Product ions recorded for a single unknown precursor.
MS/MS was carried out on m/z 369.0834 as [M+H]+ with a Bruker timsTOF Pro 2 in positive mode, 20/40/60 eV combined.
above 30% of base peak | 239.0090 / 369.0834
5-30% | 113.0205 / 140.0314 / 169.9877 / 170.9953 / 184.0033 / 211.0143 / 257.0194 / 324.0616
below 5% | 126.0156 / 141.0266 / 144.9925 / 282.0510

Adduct [M+H]+ -> M = 369.0834 - 1.0073 = 368.0761 Da
Accurate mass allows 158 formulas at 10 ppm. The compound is C15H14F2N4O3S (+1.8 ppm, 10 rings plus double bonds).
Breaking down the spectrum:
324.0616 C14H12F2N3O2S+, loss of formamide (or NH3 + CO) (CH3NO)
239.0090 C10H5F2N2OS+, loss of C5H10N2O2
126.0156 C6H2F2N+, loss of C9H13N3O3S
113.0205 C6H3F2+, loss of C9H12N4O3S
Fragment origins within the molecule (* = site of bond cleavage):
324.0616 *C1CN(C(=O)c2csc(Nc3cc(F)cc(F)c3)n2)CCO1
239.0090 *C(=O)c1csc(Nc2cc(F)cc(F)c2)n1
126.0156 *Nc1cc(F)cc(F)c1
113.0205 *c1cc(F)cc(F)c1
Pretty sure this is NC(=O)C1CN(C(=O)c2csc(Nc3cc(F)cc(F)c3)n2)CCO1 - formula checks out as C15H14F2N4O3S.
